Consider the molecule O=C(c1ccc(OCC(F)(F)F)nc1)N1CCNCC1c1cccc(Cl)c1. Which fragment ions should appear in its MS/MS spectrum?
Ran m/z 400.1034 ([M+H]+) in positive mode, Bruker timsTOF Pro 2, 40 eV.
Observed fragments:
136.0376 ... 0.02; 176.0324 ... 0.06 (C7H5F3NO+); 204.0276 ... 1.00 (C8H5F3NO2+); 247.0696 ... 0.55; 383.0779 ... 0.05 (C18H15ClF3N2O2+)
CCS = 200.1
